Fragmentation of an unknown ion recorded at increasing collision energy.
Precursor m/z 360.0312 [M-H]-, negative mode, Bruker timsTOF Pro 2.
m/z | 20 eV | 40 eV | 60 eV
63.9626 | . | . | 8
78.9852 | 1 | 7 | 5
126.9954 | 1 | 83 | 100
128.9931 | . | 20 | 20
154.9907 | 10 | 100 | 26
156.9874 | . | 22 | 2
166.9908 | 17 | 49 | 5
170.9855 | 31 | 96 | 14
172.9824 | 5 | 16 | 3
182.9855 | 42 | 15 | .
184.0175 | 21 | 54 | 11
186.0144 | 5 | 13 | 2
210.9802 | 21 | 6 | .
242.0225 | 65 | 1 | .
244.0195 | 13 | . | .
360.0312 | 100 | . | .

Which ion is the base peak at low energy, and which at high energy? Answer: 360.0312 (C14H15ClNO6S-) and 126.9954 (C6H4ClO-), respectively.
Q: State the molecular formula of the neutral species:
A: C14H16ClNO6S
Q: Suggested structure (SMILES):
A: O=C(COC(=O)c1ccc(Cl)cc1O)N(C)C1CCS(=O)(=O)C1
